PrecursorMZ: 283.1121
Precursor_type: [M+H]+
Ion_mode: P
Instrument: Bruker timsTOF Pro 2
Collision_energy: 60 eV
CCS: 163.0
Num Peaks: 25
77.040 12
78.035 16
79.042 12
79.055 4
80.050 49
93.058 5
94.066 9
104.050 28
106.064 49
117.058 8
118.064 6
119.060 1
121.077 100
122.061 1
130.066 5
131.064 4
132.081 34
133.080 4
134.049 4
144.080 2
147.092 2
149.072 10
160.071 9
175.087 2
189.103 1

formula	C13H18N2O3S
smiles	C(=O)(NC(C)c1cccnc1)C1(S(C)(=O)=O)CCC1
